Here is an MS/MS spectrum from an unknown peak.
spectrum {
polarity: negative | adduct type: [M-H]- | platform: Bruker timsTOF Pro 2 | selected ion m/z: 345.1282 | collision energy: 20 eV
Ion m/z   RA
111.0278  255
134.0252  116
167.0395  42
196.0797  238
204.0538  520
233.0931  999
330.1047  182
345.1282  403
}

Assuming [M-H]-, subtracting the adduct gives 345.1282 + 1.0073 = 346.1355 Da for the neutral.
Of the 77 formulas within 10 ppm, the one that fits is C18H22N2O3S (+1.0 ppm, RDBE 9).
Product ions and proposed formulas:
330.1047 C17H18N2O3S-, loss of a methyl radical (CH3)
233.0931 C12H13N2O3-, loss of C6H8S
204.0538 C10H8N2O3-, loss of C8H13S
196.0797 C10H14NOS-, loss of C8H7NO2
167.0395 C8H9NOS-, loss of C10H12NO2
134.0252 C7H4NO2-, loss of C11H17NOS
111.0278 C6H7S-, loss of C12H14N2O3
Matched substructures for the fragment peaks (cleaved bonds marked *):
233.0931 *C(=O)N(CC)CC(=O)Nc1ccc(OC)cc1
204.0538 *C(=O)N(*)CC(=O)Nc1ccc(OC)cc1
196.0797 *CN(CC)C(=O)c1ccc(CC)s1
134.0252 *Oc1ccc(NC(*)=O)cc1
Verdict: CCc1ccc(C(=O)N(CC)CC(=O)Nc2ccc(OC)cc2)s1 (formula C18H22N2O3S).
